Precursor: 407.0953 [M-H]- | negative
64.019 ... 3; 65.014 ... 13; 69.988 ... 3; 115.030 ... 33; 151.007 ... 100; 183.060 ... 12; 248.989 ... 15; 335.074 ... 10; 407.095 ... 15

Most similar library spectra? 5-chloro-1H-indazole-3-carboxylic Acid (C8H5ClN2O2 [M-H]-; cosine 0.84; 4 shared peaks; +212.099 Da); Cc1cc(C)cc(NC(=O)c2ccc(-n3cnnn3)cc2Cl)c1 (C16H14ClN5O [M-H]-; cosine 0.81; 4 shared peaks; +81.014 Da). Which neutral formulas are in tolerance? C13H18F2N6O5S (-0.4 ppm), C18H21ClN4O3S (+0.7 ppm), C15H16N6O8 (-0.9 ppm), C15H19ClF6N2O2 (-3.3 ppm), C24H22ClO2P (-4.9 ppm); 114 CHNOPSFCl formulas within 5 ppm. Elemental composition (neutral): C18H21ClN4O3S. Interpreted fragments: 335.074 C15H16ClN4OS-; 248.989 C11H6ClN2OS-; 183.060 C8H11N2OS-; 64.019 C4H2N-. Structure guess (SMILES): CCOC(=O)N1CCN(C(=O)Cc2csc(Nc3cccc(Cl)c3)n2)CC1. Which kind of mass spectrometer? Orbitrap ID-X, MSn scans merged into one pseudo-MS2. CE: stepped or merged NCE 20/40/45/60.
